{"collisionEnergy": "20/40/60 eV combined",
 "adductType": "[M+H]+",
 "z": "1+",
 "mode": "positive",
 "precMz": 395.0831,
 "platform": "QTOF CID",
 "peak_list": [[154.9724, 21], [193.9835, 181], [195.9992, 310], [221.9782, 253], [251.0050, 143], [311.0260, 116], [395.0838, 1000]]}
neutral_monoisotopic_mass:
394.0754
Assign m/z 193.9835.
C9H5ClNS+
Neutral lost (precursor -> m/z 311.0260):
C5H8O
Suggest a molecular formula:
C18H19ClN2O4S
Ring/double-bond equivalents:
10
What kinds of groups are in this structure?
carboxylic acid; amide; benzene ring; thiazole; aryl chloride
Please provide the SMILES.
C(=O)(c1cnc(-c2ccccc2Cl)s1)N(CCC(=O)O)C1CCOCC1
Molecule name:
3-{1-[2-(2-chlorophenyl)-1,3-thiazol-5-yl]-N-(oxan-4-yl)formamido}propanoic acid
